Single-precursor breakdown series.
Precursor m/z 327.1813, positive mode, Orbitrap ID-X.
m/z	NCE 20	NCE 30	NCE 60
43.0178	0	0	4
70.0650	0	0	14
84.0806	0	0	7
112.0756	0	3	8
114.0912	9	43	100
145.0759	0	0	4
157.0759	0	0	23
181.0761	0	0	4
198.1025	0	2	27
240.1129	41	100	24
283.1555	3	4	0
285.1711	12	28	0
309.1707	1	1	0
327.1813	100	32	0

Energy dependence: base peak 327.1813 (C18H23N4O2+) at low CE -> 114.0912 (C6H12NO+) at high CE.
How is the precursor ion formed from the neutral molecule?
[M+H]+
Assign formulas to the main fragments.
285.1711 C16H21N4O+; 240.1129 C14H14N3O+; 198.1025 C12H12N3+; 114.0912 C6H12NO+; 70.0650 C4H8N+
Determine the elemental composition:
C18H22N4O2
So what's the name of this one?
1-[2-methyl-4-(2-morpholin-4-ylethyl)-4H-pyrazolo[1,5-a]benzimidazol-3-yl]ethanone
Any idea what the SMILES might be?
CC(=O)c1c(C)nn2c3ccccc3n(CCN3CCOCC3)c12
